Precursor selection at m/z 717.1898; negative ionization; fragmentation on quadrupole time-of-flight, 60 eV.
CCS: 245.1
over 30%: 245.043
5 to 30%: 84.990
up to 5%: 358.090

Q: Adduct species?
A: [2M-H]-
Q: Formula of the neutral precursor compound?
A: C16H16F3NO5
Q: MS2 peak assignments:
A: 84.990 CF3O-
Q: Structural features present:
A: carboxylic acid; amide; benzene ring; morpholine; trifluoromethyl
Q: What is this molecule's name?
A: 4-{2-[2-(trifluoromethoxy)phenyl]cyclopropanecarbonyl}morpholine-3-carboxylic acid
Q: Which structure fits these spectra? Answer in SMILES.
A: C1OCCN(C(=O)C2CC2c2ccccc2OC(F)(F)F)C1C(=O)O
